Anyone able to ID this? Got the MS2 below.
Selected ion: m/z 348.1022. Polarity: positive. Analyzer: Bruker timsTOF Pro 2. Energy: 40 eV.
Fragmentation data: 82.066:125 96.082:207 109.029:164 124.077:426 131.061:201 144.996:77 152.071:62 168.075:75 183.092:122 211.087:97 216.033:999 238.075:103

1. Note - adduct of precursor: [M+H]+
2. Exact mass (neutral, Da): 347.0940
3. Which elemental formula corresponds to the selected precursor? C16H18N3O4S+
4. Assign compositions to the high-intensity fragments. 216.033 C8H10NO4S+; 131.061 C8H7N2+; 109.029 C6H5O2+
5. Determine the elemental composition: C16H17N3O4S
6. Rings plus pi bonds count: 10
7. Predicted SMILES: O=S(=O)(c1cc(C(=O)Nc2ccc3[nH]ccc3c2)c(C)o1)N(C)C
8. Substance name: 5-(dimethylsulfamoyl)-N-(1H-indol-5-yl)-2-methylfuran-3-carboxamide
